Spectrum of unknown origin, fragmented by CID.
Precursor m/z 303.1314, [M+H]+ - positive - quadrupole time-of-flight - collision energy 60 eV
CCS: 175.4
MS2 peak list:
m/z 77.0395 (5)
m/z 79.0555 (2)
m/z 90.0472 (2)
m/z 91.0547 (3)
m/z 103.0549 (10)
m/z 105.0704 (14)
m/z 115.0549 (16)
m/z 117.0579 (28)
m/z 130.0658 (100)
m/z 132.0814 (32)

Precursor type [M+H]+; M(neutral) = 303.1314 - 1.0073 = 302.1241 Da.
formula_candidates=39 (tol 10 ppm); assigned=C17H16F2N2O; error=+3.5 ppm; rdbe=10
The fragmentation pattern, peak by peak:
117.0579 C8H7N+, loss of C9H10F2NO
105.0704 C8H9+, loss of C9H8F2N2O
91.0547 C7H7+, loss of C10H10F2N2O; benzyl/tropylium
The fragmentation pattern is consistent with O=C(Nc1cccc(C(F)F)c1)C1Cc2ccccc2CN1, formula C17H16F2N2O.
